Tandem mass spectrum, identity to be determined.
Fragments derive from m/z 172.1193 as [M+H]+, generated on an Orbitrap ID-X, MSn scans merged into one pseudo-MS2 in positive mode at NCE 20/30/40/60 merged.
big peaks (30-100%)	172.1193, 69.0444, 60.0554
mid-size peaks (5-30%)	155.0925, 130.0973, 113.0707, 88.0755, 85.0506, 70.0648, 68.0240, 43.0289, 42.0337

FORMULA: C6H13N5O
SMILES: N=C(N=C(N)N)N1CCOCC1
NAME: N-carbamimidoylmorpholine-4-carboximidamide
